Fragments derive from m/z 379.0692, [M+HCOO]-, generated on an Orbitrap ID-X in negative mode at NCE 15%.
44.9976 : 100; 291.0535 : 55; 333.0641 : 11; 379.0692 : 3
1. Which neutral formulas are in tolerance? C12H19ClF3O3P (-0.7 ppm), C16H18Cl2F2O (+2.2 ppm), C14H17ClF2N2OS (-2.5 ppm), C16H15ClN2O4 (-3.1 ppm); 46 CHNOPSFCl formulas within 5 ppm
2. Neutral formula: C16H15ClN2O4
3. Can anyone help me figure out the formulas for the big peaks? 333.0641 C16H14ClN2O4-; 291.0535 C14H12ClN2O3-
4. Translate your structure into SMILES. O=C(NCCN1Cc2cc(Cl)ccc2OCC1=O)c1ccoc1
